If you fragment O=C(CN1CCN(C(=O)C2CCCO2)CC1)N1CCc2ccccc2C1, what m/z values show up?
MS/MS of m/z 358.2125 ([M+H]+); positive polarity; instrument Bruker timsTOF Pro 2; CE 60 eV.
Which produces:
m/z 70.0664; 9 <C4H8N+> / 71.0500; 38 <C4H7O+> / 82.0662; 7 <C5H8N+> / 84.0690; 9 <C4H8N2+> / 97.0767; 6 <C5H9N2+> / 98.0615; 9 <C5H8NO+> / 98.0848; 8 <C5H10N2+> / 99.0924; 100 <C5H11N2+> / 101.1083; 7 <C5H13N2+> / 127.0874; 5 <C6H11N2O+> / 142.0879; 15 <C7H12NO2+> / 146.0974; 4 <C10H12N+> / 154.0874; 6 <C8H12NO2+> / 168.1016; 6 <C9H14NO2+> / 169.1345; 9 <C9H17N2O+> / 197.1288; 32 <C10H17N2O2+>.
